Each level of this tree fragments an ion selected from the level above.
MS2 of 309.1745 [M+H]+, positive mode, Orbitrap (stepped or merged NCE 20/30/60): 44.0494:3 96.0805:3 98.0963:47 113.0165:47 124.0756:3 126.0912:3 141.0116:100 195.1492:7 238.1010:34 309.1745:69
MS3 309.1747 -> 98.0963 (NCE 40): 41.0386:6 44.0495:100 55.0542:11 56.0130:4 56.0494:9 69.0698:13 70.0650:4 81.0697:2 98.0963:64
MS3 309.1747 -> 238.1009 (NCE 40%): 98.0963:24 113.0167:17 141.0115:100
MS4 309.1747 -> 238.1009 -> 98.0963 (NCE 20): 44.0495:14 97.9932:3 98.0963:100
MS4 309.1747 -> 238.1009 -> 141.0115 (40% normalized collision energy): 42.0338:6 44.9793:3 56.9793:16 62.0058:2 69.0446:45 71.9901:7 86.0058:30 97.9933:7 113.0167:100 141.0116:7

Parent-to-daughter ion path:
C15H25N4OS+ -(C9H13N3OS)-> C6H12N+
C15H25N4OS+ -(C4H9N)-> C11H16N3OS+ -(C5H4N2OS)-> C6H12N+
C15H25N4OS+ -(C4H9N)-> C11H16N3OS+ -(C6H11N)-> C5H5N2OS+
FORMULA: C15H24N4OS
SMILES: CNc1ncc(C(=O)N2CCCC(N3CCCC3)CC2)s1
